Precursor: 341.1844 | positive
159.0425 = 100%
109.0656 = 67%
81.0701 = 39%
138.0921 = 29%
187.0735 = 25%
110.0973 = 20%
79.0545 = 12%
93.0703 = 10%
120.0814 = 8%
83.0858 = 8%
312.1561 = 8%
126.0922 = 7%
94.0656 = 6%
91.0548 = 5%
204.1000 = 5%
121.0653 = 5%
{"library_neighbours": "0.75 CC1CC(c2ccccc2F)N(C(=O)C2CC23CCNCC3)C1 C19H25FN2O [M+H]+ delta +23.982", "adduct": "[M+H]+", "formula": "C18H23F3N2O", "smiles": "O=C(NC(C)Cc1ccc(C(F)(F)F)cc1)C1CC12CCNCC2", "instrument": "Bruker timsTOF Pro 2", "collision_energy": "40 eV", "ccs": "173.4"}
